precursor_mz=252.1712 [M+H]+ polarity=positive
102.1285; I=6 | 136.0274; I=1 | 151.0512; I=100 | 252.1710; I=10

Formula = C13H21N3O2
Fragments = 151.0512 C7H7N2O2+, 102.1285 C6H16N+
Groups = methoxy; urea; pyridine
Smiles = CCC(CC)N(C)C(=O)Nc1ccc(OC)nc1
Name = 1-(6-methoxypyridin-3-yl)-3-methyl-3-(pentan-3-yl)urea
Instrument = Bruker timsTOF Pro 2
Collision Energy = 20 eV
Ccs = 162.5
